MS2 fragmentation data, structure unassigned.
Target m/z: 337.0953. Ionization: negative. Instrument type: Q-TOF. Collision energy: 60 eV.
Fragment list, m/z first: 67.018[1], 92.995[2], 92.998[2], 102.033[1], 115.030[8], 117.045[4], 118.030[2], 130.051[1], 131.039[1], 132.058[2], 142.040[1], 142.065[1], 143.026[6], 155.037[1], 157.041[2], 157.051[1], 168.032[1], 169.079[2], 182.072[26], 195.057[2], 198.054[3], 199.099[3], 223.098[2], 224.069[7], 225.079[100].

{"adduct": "[M-H]-", "fragments": "225.079 C12H9N4O-, 199.099 C11H11N4-, 198.054 C12H8NO2-, 182.072 C11H8N3-", "formula": "C17H14N4O4", "groups": "carboxylic acid, amide, benzene ring, furan", "smiles": "O=C(O)c1ccc(C(=O)Nc2cccc(-c3nc(C4CC4)n[nH]3)c2)o1"}
